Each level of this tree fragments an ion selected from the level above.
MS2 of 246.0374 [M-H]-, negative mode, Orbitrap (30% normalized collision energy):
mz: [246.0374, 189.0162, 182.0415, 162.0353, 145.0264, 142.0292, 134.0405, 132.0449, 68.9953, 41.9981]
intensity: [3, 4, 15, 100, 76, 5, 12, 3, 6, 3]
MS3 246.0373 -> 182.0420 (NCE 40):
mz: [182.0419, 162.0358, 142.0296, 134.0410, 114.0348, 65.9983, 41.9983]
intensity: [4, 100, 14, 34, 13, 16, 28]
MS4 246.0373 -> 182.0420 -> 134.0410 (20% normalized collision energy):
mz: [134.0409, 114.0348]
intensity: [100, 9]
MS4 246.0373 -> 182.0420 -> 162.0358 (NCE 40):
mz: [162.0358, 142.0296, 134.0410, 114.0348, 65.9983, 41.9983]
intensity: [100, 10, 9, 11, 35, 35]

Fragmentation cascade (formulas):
C10H7F3NO3- -(CHFO2)-> C9H6F2NO- -(CHFO)-> C8H5FN-
C10H7F3NO3- -(CHFO2)-> C9H6F2NO- -(FH)-> C9H5FNO-
Q: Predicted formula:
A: C10H8F3NO3
Q: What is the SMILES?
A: O=C(O)CNC(=O)c1ccccc1C(F)(F)F
